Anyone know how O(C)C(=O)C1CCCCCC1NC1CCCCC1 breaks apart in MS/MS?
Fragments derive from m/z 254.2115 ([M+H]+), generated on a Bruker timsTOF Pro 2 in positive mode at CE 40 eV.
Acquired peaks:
95.0858:100[C7H11+] 140.1075:17[C8H14NO+] 83.0856:10[C6H11+] 67.0543:10[C5H7+] 93.0702:6[C7H9+] 112.1128:6[C7H14N+] 123.0817:5[C8H11O+] 81.0705:5[C6H9+] 97.1015:5[C7H13+] 79.0543:4[C6H7+] 122.0971:3[C8H12N+] 105.0708:3[C8H9+] 172.1336:2[C9H18NO2+]
CCS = 160.9
